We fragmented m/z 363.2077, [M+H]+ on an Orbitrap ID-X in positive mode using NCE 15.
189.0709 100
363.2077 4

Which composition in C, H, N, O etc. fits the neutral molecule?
C20H27FN2O3
Can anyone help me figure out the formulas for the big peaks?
189.0709 C12H10FO+
In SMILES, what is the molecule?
Cc1cc(F)ccc1-c1ccc(CNCC(C)(O)CN2CCOCC2)o1
